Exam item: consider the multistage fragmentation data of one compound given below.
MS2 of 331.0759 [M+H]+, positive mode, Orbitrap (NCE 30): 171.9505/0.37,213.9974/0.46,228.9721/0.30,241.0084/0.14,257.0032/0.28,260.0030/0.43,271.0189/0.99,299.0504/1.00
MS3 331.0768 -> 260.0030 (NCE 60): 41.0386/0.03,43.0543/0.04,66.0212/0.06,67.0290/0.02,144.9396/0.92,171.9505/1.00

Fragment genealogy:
C12H20BrN4O2+ -(C4H9N)-> C8H11BrN3O2+
- What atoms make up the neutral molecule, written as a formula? C12H19BrN4O2
- Which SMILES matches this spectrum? COCCCNC(=O)c1nc(NC(C)C)ncc1Br
